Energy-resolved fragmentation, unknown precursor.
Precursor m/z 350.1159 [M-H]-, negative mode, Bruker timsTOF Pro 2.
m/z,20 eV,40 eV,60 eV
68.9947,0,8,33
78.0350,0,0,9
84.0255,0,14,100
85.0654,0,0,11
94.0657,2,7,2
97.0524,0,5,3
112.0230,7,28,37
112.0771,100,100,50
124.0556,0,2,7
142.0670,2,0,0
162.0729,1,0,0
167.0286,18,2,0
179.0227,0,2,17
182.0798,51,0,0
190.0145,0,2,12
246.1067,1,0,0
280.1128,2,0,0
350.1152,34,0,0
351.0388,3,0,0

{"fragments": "182.0798 C7H11F3NO-, 167.0286 C7H7N2OS-, 112.0771 C6H10NO-, 112.0230 C5H6NS-, 85.0654 C5H9O-, 68.9947 CF3-", "formula": "C14H20F3N3O2S", "smiles": "n1cc(CC)sc1CNC(=O)N1CC(C(F)(F)F)OC(C)(C)C1"}
